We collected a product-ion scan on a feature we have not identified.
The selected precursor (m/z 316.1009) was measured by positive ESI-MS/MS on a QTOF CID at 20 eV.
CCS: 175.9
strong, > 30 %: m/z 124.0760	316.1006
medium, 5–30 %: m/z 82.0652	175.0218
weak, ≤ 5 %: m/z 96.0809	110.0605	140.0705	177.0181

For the [M+H]+ case the neutral comes to 316.1009 - 1.0073 = 315.0936 Da.
Taking C17H17NO3S from the 50 candidates at 10 ppm (+2.3 ppm error, RDBE 10).
Fragment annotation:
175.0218 C10H7OS+, loss of C7H11NO2
124.0760 C7H10NO+, loss of C10H8O2S
96.0809 C6H10N+, loss of C11H8O3S
82.0652 C5H8N+, loss of C12H10O3S
Annotated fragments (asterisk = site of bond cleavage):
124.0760 *Cc1ncc(C(C)C)o1
We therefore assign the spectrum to CC(C)c1cnc(CS(=O)(=O)c2ccc3ccccc3c2)o1, a compound of formula C17H17NO3S.
